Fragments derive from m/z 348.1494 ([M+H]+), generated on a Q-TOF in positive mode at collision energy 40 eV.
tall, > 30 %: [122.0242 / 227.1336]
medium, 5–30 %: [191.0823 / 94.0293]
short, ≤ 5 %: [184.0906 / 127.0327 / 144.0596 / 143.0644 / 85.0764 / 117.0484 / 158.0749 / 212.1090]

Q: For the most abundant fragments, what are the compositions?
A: 227.1336 C10H19N4S+; 191.0823 C10H11N2O2+; 184.0906 C8H14N3S+; 143.0644 C6H11N2S+; 127.0327 C5H7N2S+; 122.0242 C6H4NO2+; 94.0293 C5H4NO+
Q: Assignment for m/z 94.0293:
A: C5H4NO+
Q: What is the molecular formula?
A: C16H21N5O2S
Q: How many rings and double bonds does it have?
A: 9
Q: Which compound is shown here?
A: 5-[4-(3-tert-butyl-1,2,4-thiadiazol-5-yl)piperazine-1-carbonyl]-1,2-dihydropyridin-2-one
Q: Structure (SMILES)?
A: CC(C)(C)c1nsc(N2CCN(C(=O)c3ccc(=O)[nH]c3)CC2)n1
